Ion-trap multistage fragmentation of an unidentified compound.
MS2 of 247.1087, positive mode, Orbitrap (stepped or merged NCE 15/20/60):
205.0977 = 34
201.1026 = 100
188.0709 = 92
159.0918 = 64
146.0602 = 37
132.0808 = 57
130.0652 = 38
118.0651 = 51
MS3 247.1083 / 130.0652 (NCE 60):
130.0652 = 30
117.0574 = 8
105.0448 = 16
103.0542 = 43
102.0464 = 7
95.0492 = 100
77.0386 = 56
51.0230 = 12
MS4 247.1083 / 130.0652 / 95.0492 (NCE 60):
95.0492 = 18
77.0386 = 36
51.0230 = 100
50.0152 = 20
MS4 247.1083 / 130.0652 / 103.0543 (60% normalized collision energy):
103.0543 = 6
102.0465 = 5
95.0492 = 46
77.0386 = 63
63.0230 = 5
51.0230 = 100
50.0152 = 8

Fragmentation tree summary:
C13H15N2O3+, minus C4H7NO3 gives C9H8N+, minus CHN gives C8H7+
1. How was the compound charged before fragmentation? [M+H]+
2. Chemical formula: C13H14N2O3
3. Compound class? Carboxylic acids and derivatives / Amino acids, peptides, and analogues
4. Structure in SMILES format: CC(=O)NC(Cc1c[nH]c2ccccc12)C(=O)O
5. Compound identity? N-Acetyl-L-tryptophan
